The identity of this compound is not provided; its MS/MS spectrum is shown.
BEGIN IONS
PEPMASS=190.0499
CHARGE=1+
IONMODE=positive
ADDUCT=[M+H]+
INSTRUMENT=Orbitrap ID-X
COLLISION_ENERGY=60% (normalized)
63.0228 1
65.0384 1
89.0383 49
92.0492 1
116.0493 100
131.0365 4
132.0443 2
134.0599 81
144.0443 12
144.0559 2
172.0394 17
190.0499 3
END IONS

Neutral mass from [M+H]+: 190.0499 - 1.0073 = 189.0426 Da.
Got 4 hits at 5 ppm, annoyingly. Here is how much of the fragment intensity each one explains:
C10H7NO3 +0.2 ppm, 99%
C8H9F2NS +1.3 ppm, 19%
C5H8ClN5O +4.7 ppm, 1%
Only C10H7NO3 explains m/z 172.0394, assigning it to C10H6NO2+; C8H9F2NS does not.
Fragment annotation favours C10H7NO3, with a +0.2 ppm error and RDBE of 8.
Taking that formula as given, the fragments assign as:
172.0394 C10H6NO2+, loss of water (H2O)
144.0443 C9H6NO+, loss of formic acid (or H2O + CO) (CH2O2)
116.0493 C8H6N+, loss of C2H2O3
Final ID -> O=C(O)c1ccc2cccnc2c1O | C10H7NO3
